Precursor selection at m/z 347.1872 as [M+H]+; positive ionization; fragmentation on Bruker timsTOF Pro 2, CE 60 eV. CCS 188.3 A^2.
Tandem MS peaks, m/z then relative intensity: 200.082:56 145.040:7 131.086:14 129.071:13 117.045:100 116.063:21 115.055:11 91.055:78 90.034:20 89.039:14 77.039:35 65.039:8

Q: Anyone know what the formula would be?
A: C21H22N4O
Q: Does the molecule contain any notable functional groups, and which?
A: amide, benzene ring
Q: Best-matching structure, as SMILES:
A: CCc1nc(C(=O)N2Cc3ccccc3CC2C)nn1-c1ccccc1
Q: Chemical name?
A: 2-(5-ethyl-1-phenyl-1H-1,2,4-triazole-3-carbonyl)-3-methyl-1,2,3,4-tetrahydroisoquinoline
